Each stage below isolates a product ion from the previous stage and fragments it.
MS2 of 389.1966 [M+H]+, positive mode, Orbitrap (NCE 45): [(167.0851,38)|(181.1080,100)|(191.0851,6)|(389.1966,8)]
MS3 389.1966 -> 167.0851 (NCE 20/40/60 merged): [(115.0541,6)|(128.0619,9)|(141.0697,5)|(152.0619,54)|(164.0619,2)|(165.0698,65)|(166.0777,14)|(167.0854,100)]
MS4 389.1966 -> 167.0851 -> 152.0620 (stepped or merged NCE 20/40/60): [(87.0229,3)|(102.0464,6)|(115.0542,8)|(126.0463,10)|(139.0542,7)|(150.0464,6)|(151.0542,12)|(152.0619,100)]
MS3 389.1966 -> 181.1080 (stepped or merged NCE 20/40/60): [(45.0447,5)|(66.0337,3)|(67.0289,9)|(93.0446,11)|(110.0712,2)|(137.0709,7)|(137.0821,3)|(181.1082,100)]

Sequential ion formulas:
C23H25N4O2+ -(C10H14N4O2)-> C13H11+ -(CH3)-> C12H8+
C23H25N4O2+ -(C15H12O)-> C8H13N4O+
Anyone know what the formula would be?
C23H24N4O2
SMILES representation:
O=C(CC(c1ccccc1)c1ccccc1)Nc1cc(N2CCOCC2)ncn1
